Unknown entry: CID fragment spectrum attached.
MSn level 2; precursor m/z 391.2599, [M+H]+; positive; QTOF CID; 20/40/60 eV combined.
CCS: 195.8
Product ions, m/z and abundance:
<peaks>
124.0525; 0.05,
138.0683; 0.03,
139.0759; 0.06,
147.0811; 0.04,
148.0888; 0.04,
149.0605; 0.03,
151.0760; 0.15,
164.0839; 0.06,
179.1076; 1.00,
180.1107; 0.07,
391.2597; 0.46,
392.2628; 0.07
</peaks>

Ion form [M+H]+; neutral M computed as 391.2599 - 1.0073 = 390.2526.
Formula: C22H34N2O4, +2.0 ppm, RDBE 7 (one of 33 candidates at 10 ppm).
Identify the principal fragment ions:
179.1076 C11H15O2+, loss of C11H20N2O2
164.0839 C10H12O2+, loss of C12H23N2O2
148.0888 C10H12O+, loss of C12H23N2O3
147.0811 C10H11O+, loss of C12H24N2O3
139.0759 C8H11O2+, loss of C14H24N2O2
138.0683 C8H10O2+, loss of C14H25N2O2
124.0525 C7H8O2+, loss of C15H27N2O2
Bond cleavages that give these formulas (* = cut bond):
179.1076 *C(C)(C)c1ccc(OC)c(OC)c1
139.0759 *c1ccc(OC)c(OC)c1
138.0683 *c1ccc(OC)c(OC)c1
Record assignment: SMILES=COc1ccc(C(C)(C)C(=O)N2CCN(CC3CCOCC3)CC2)cc1OC; formula=C22H34N2O4
